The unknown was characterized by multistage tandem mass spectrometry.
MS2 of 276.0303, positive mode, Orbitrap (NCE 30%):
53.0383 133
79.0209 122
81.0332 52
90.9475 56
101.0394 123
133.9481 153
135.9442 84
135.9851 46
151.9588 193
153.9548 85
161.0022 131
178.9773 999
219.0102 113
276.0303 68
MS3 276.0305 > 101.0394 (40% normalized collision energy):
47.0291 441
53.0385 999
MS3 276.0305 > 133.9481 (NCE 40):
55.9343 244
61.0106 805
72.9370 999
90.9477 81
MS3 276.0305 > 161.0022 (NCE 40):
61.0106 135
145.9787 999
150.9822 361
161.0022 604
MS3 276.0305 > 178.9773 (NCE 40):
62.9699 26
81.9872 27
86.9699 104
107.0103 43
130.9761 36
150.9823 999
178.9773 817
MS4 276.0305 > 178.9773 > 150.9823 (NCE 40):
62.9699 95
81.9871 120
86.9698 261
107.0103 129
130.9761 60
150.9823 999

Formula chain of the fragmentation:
C11H9F3NO2S+ -(C5H7NO)-> C6H2F3OS+ -(CO)-> C5H2F3S+
- Determine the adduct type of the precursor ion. [M+H-H2O]+
- What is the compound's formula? C11H10F3NO3S
- Structure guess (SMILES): O=C(NCC1(C(=O)O)CC1)c1cscc1C(F)(F)F
